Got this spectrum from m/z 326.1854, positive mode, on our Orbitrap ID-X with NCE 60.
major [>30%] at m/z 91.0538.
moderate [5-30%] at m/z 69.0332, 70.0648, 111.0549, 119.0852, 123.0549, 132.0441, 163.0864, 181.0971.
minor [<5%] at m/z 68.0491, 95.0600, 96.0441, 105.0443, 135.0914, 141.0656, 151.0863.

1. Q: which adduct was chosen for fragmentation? [M+H]+
2. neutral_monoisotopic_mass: 325.1790
3. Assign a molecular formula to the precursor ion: C19H24N3O2+
4. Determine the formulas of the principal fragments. 163.0864 C9H11N2O+; 132.0441 C8H6NO+; 123.0549 C6H7N2O+; 119.0852 C9H11+; 111.0549 C5H7N2O+; 91.0538 C7H7+; 70.0648 C4H8N+; 69.0332 C4H5O+
5. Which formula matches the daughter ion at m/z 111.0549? C5H7N2O+
6. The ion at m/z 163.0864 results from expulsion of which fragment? C10H13NO
7. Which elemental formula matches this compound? C19H23N3O2
8. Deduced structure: CCC(C(=O)N1CC(Cn2nc(C)ccc2=O)C1)c1ccccc1
